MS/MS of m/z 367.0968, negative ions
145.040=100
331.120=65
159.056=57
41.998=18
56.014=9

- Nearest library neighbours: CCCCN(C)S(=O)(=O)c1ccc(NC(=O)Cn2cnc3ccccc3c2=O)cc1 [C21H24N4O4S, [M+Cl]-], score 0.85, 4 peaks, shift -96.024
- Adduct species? [M+Cl]-
- What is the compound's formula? C19H16N4O2
- What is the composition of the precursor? C19H16ClN4O2-
- Key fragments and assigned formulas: 331.120 C19H15N4O2-; 159.056 C9H7N2O-; 145.040 C8H5N2O-
- Known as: 3-cyano-N-[1-(3-phenyl-1,2,4-oxadiazol-5-yl)propan-2-yl]benzamide
- Which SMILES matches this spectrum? CC(Cc1nc(-c2ccccc2)no1)NC(=O)c1cccc(C#N)c1
- Instrument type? Orbitrap ID-X
- CE: stepped or merged NCE 15/20/60
